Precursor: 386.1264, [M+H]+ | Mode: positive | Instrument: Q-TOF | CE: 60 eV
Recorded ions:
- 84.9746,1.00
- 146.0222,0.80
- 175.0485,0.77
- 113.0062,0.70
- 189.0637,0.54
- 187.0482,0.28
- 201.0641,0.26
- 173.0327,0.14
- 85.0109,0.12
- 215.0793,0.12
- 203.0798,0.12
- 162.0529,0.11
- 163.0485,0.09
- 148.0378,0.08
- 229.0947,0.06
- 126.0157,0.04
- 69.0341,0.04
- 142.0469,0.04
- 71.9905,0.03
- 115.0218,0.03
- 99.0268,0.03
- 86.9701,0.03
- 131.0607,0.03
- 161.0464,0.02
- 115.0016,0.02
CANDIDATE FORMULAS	C13H25ClF4NO3P (-1.4 ppm), C16H18F3N5OS (+1.8 ppm), C9H23Cl2F2N7O3 (-4.2 ppm); 123 CHNOPSFCl formulas within 10 ppm
FORMULA	C16H18F3N5OS
PRECURSOR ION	C16H19F3N5OS+
FRAGMENTS	201.0641 C9H8F3N2+; 189.0637 C8H8F3N2+; 187.0482 C8H6F3N2+; 175.0485 C7H6F3N2+; 146.0222 C6H3F3N+
RDBE	9
SMILES	C(C)c1nnsc1C(=O)N1CCCN(c2ccc(C(F)(F)F)cn2)CC1
